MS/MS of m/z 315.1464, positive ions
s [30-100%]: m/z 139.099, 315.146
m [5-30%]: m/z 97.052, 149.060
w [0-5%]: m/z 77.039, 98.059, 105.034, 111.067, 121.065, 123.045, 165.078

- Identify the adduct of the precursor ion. [M+H]+
- Which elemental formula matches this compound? C16H18N4O3
- Can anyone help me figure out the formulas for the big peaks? 149.060 C9H9O2+; 139.099 C6H11N4+; 123.045 C7H7O2+; 97.052 C3H5N4+; 77.039 C6H5+
- Which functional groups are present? amide; benzene ring
- 2D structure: O=C(Cc1ccc2c(c1)OCCO2)Nc1nnc2n1CCCC2
- Instrument: Bruker timsTOF Pro 2
- Energy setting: 20/40/60 eV combined
